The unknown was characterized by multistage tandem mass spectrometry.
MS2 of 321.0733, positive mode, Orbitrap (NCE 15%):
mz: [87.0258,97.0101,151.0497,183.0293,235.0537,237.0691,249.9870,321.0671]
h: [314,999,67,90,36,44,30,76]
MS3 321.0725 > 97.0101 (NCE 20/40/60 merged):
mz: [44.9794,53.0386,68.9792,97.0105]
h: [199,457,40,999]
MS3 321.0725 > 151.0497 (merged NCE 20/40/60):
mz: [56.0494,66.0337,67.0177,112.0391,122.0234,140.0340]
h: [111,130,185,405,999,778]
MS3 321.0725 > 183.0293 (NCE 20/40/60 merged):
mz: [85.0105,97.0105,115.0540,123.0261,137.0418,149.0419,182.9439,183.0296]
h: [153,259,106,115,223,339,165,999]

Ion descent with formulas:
C15H17N2O2S2+ -(C10H12N2O2S)-> C5H5S+
C15H17N2O2S2+ -(C8H10S2)-> C7H7N2O2+
Q: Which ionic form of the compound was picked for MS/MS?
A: [M+H]+
Q: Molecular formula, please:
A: C15H16N2O2S2
Q: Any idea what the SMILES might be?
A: O=C(NCc1cccs1)c1cccnc1OC1CCSC1
